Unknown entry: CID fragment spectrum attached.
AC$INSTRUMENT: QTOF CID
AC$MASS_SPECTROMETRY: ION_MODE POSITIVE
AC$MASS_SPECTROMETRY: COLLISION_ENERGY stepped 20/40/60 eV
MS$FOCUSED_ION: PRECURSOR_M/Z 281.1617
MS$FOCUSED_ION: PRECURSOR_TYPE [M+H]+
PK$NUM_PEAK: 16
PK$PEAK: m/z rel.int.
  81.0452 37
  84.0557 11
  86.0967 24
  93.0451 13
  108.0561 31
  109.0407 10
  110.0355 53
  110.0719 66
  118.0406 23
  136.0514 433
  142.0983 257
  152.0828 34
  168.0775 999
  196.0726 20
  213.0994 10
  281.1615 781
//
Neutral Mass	280.1535
Precursor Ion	C13H21N4O3+
Fragments	168.0775 C7H10N3O2+, 142.0983 C6H12N3O+, 136.0514 C6H6N3O+
Formula	C13H20N4O3
Rdbe	6
Groups	amide; methoxy; pyrazole
Smiles	COCCn1ccc(NC(=O)C(=O)NCC2CCC2)n1
